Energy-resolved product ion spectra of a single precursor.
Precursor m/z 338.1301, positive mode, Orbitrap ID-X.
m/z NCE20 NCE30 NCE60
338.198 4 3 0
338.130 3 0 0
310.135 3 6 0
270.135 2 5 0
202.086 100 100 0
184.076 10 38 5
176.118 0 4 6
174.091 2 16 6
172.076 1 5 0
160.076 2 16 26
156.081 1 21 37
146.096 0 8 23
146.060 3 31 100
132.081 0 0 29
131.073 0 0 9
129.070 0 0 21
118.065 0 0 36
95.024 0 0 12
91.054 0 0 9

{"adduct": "[M+H]+", "fragments": "184.076 C12H10NO+, 174.091 C11H12NO+, 160.076 C10H10NO+, 156.081 C11H10N+, 146.096 C10H12N+, 146.060 C9H8NO+, 132.081 C9H10N+, 129.070 C10H9+", "formula": "C19H16FN3O2", "smiles": "C(CCc1ccc2c(c1)CC(=O)N2)c1nc(-c2ccc(F)cc2)no1"}
